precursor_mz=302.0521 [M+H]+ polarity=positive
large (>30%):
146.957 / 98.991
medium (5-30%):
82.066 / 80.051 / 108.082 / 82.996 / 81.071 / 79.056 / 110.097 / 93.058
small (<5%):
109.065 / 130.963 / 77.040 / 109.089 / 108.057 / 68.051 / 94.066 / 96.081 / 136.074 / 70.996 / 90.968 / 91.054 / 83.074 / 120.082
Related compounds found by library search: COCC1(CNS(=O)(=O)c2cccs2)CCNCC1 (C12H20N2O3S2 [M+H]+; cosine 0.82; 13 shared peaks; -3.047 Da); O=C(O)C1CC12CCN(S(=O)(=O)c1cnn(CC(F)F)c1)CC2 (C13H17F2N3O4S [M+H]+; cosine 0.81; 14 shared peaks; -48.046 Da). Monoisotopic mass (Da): 301.0442. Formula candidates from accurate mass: C12H15NO4S2 (+1.9 ppm), C15H12ClN3S (+2.6 ppm), C15H6F3N3O (-4.9 ppm), C10H12N3O6P (-5.1 ppm); 52 CHNOPSFCl formulas within 10 ppm. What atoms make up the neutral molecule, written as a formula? C12H15NO4S2. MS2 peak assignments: 146.957 C4H3O2S2+; 108.082 C7H10N+; 82.996 C4H3S+; 82.066 C5H8N+; 80.051 C5H6N+. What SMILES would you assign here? c1ccsc1S(=O)(=O)N1CCC2(CC1)CC2C(=O)O. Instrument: Bruker timsTOF Pro 2. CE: 40 eV. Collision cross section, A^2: 162.2.
